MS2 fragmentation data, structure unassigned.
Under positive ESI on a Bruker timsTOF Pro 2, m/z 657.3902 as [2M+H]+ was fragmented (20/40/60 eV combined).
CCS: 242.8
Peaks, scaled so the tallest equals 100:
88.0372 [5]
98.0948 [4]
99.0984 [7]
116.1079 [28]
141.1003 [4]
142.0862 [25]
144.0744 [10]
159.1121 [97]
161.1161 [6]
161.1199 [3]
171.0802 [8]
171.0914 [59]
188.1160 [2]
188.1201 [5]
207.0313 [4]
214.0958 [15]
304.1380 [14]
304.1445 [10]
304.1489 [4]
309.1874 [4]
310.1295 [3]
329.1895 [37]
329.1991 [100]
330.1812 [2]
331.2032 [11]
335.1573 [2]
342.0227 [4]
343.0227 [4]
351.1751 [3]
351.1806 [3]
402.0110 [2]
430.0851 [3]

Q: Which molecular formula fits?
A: C18H24N4O2
Q: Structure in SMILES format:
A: CC(NC(=O)N1CCCC(CO)C1)c1cccc(-n2cccn2)c1
